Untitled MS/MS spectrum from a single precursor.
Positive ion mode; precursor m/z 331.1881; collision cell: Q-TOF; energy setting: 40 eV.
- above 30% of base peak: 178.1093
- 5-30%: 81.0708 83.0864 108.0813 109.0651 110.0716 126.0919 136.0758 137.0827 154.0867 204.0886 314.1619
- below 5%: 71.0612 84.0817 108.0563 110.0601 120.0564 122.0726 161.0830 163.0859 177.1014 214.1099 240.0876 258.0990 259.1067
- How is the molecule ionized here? [M+H]+
- Provide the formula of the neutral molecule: C16H22N6O2
- Tentative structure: c1(-c2nn(C)cc2NC(=O)C2CC(=O)NC(CC)C2)cnn(C)c1
